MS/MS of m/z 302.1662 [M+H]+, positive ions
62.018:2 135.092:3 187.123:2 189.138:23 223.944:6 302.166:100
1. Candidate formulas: C17H20FN3O (-0.4 ppm), C9H24FN5O3S (+1.8 ppm), C20H19N3 (+3.4 ppm), C14H21F2N3O2 (-4.2 ppm); 9 CHNOPSFCl formulas within 5 ppm
2. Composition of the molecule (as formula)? C17H20FN3O
3. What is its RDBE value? 9
4. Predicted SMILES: Cc1cccc(CN2CCC(COc3ccc(F)cn3)C2)n1
5. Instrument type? Orbitrap ID-X
6. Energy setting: 20% (normalized)
